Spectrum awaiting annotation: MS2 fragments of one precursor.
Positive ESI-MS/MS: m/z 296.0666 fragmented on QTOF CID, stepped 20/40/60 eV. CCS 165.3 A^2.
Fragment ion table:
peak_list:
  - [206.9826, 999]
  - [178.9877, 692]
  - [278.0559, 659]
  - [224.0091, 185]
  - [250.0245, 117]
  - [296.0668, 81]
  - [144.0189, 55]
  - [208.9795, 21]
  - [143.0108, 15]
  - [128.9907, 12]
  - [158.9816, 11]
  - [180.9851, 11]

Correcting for [M+H]+, the parent compound comes out at 296.0666 - 1.0073 = 295.0593 Da.
Accurate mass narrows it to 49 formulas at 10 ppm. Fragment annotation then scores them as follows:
C12H13ClF3NO2 +2.1 ppm, 99%
C11H13F3NO3P +2.7 ppm, 99%
C10H10ClN7O2 +3.0 ppm, 98%
C9H10N7O3P +3.6 ppm, 99%
C14H12F2NO2P +6.6 ppm, 99%
Fragment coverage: C12H13ClF3NO2 equals C9H10N7O3P. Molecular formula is C12H13ClF3NO2 (+2.1 ppm, RDBE 5).
Identify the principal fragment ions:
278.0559 C12H12ClF3NO+, loss of water (H2O)
250.0245 C10H8ClF3NO+, loss of C2H6O
224.0091 C8H6ClF3NO+, loss of C4H8O
206.9826 C8H3ClF3O+, loss of C4H11NO
178.9877 C7H3ClF3+, loss of C5H11NO2
Fragment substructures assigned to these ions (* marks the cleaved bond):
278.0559 *CCC(C)NC(=O)c1cc(Cl)cc(C(F)(F)F)c1
250.0245 *C(C)NC(=O)c1cc(Cl)cc(C(F)(F)F)c1
224.0091 *NC(=O)c1cc(Cl)cc(C(F)(F)F)c1
206.9826 *C(=O)c1cc(Cl)cc(C(F)(F)F)c1
Identified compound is 3-chloro-N-[(2R)-4-hydroxybutan-2-yl]-5-(trifluoromethyl)benzamide; C12H13ClF3NO2; CC(CCO)NC(=O)c1cc(Cl)cc(C(F)(F)F)c1
Stereochemistry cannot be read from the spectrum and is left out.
